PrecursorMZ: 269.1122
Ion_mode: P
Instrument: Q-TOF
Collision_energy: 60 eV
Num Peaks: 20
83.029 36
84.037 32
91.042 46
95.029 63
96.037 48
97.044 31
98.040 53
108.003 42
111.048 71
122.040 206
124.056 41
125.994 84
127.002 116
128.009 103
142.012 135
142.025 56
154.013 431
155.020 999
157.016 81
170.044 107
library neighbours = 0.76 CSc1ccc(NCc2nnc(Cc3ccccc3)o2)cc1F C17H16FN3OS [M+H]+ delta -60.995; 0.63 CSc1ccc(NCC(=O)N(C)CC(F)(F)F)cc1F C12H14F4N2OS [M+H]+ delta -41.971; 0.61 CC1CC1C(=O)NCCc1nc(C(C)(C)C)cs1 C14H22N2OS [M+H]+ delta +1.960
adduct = [M+H]+
candidate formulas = C13H17FN2OS (+1.3 ppm), C11H19F2O3P (+3.5 ppm), C18H14F2 (-5.3 ppm), C16H16N2S (+5.6 ppm), C8H20N4O2S2 (+8.0 ppm); 24 CHNOPSFCl formulas within 10 ppm
formula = C13H17FN2OS
smiles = CSc1ccc(NCC(=O)NCC2CC2)cc1F
